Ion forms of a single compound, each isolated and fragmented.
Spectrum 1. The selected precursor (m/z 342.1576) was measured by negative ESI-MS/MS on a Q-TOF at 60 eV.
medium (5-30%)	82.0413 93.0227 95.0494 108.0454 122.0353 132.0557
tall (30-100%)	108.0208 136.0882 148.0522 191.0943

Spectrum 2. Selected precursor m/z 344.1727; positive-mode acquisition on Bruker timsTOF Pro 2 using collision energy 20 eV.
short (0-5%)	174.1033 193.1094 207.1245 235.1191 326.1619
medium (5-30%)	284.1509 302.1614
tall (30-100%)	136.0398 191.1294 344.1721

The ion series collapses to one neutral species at 343.1649 from 342.1576 as [M-H]-, 343.1654 from 344.1727 as [M+H]+.
Question: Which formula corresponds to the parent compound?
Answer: C17H21N5O3
Question: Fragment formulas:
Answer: from the [M+H]+ precursor, 326.1619 C17H20N5O2+; 302.1614 C15H20N5O2+; 284.1509 C15H18N5O+; 191.1294 C10H15N4+; 136.0398 C7H6NO2+
Question: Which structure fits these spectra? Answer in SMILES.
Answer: COc1ccc(C(=O)N2CCCC(c3n[nH]cc3NC(C)=O)C2)cn1
